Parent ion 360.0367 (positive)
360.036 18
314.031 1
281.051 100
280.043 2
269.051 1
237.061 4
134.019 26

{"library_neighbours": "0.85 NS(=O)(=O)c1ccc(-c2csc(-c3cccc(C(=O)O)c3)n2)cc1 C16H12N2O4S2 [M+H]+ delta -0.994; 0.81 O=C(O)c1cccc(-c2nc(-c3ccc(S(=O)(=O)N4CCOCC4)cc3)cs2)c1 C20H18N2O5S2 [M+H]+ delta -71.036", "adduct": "[M+H]+", "formula": "C17H13NO4S2", "smiles": "CS(=O)(=O)c1ccc(-c2csc(-c3cccc(C(=O)O)c3)n2)cc1", "instrument": "Bruker timsTOF Pro 2", "collision_energy": "40 eV", "ccs": "190.8"}
